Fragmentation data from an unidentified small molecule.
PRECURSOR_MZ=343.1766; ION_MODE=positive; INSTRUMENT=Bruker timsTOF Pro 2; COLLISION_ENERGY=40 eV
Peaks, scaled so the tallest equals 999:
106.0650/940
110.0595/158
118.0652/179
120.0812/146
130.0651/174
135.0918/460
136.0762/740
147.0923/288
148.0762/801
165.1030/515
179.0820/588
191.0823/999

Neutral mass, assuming [M+H]+: 343.1766 - 1.0073 = 342.1693 Da.
Elemental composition C18H22N4O3 (+0.4 ppm, RDBE 10), picked from 48 formulas within 10 ppm.
Top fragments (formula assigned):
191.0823 C10H11N2O2+, loss of C8H12N2O
179.0820 C9H11N2O2+, loss of C9H12N2O
148.0762 C9H10NO+, loss of C9H13N3O2
136.0762 C8H10NO+, loss of C10H13N3O2
106.0650 C7H8N+, loss of C11H15N3O3
Rough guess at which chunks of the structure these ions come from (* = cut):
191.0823 *C(=O)NC1CCOC1c1cccnc1
179.0820 *C(=O)NC(C)c1ccncc1OC
148.0762 *C1CCOC1c1cccnc1
136.0762 *C(C)c1ccncc1OC
Structure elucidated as COc1cnccc1C(C)NC(=O)NC1CCOC1c1cccnc1; its formula is C18H22N4O3.
